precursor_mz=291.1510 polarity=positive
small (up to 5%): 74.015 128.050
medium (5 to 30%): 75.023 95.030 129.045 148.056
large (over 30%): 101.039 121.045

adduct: [M+H]+
neutral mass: 290.1431
formula: C16H19FN2O2
smiles: C1COCC(C)(C)N1Cc1coc(-c2cccc(F)c2)n1
instrument: Bruker timsTOF Pro 2
collision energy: 60 eV
ccs: 167.4
